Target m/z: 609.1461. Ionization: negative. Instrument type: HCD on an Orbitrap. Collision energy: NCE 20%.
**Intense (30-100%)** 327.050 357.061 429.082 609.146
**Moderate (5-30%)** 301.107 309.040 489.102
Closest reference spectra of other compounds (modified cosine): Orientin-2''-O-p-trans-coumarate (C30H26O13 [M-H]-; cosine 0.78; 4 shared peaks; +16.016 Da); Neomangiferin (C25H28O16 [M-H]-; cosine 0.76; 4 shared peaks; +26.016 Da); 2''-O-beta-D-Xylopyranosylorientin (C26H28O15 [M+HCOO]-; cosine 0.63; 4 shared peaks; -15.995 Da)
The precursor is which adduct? [M-H]-
Possible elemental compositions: C27H30O16 (0.0 ppm), C25H32ClN6O6PS (+0.6 ppm), C19H25F3N10O8S (+0.7 ppm), C32H24ClF5N4O (-4.1 ppm); 504 CHNOPSFCl formulas within 5 ppm
Proposed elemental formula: C27H30O16
Can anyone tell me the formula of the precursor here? C27H29O16-
Q: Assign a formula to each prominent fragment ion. 429.082 C21H17O10-; 357.061 C18H13O8-; 327.050 C17H11O7-
Neutral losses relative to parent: C6H12O6 (a hexose) to 429.082
So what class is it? Flavonoids
Pathway, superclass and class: Shikimates and Phenylpropanoids > Flavonoids
Which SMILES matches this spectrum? OC1C(OC2C(c3c(O)cc(O)c4c(=O)cc(-c5ccc(O)c(O)c5)oc34)OC(CO)C(O)C2O)OC(CO)C(O)C1O
Any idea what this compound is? 2''-O-beta-L-galactopyranosylorientin
Producer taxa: Trollius ledebouri, Cannabis sativa
